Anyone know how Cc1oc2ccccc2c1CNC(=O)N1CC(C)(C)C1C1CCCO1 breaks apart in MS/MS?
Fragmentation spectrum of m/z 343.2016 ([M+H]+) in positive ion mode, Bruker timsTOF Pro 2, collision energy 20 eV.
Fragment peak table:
138.129(17%) = C9H16N+
139.113(7%) = C9H15O+
145.066(9%) = C10H9O+
156.139(10%) = C9H18NO+
182.119(100%) = C10H16NO2+
199.145(14%) = C10H19N2O2+
211.145(82%) = C11H19N2O2+
343.203(18%) = C20H27N2O3+
